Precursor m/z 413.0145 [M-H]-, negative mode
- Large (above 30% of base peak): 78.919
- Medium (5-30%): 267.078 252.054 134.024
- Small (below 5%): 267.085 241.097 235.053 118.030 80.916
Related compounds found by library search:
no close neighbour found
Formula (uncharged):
C19H15BrN2O4
How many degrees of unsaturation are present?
13
Notes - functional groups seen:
amide, methoxy, benzene ring, furan, aryl bromide
Give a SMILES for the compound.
C(=O)(Nc1ccccc1OC)c1ccc(NC(=O)c2ccc(Br)o2)cc1
Instrument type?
Bruker timsTOF Pro 2
Which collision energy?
40 eV
CCS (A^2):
199.8
